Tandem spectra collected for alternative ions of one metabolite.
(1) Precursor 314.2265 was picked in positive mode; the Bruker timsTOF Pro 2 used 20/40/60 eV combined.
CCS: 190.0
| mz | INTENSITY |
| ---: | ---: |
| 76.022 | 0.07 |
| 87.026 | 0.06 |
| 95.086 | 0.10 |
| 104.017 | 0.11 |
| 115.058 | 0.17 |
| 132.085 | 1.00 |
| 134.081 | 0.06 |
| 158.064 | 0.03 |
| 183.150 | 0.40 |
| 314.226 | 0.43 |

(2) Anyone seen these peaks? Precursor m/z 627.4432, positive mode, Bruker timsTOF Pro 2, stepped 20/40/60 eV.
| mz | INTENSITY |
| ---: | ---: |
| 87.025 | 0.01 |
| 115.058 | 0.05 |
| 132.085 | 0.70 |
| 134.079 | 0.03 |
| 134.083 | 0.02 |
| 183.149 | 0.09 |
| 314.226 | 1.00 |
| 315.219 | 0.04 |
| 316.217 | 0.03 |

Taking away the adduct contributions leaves 313.2192 from 314.2265 as [M+H]+, 313.2180 from 627.4432 as [2M+H]+.
Elemental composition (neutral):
C16H31N3OS
Dominant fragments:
from the [2M+H]+ precursor, 314.226 C16H32N3OS+, 183.149 C10H19N2O+, 132.085 C6H14NS+, 115.058 C6H11S+
Enter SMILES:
CC1CCSCCN1C(=O)NC1CCC(CN(C)C)CC1
